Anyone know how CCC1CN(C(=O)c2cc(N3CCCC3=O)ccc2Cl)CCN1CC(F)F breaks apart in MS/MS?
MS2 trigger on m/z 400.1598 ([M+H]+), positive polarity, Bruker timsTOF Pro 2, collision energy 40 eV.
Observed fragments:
Strong, over 30% at m/z 222.033.
Medium, 5 to 30% at m/z 194.037 329.087 319.121.
Weak, up to 5% at m/z 265.074.
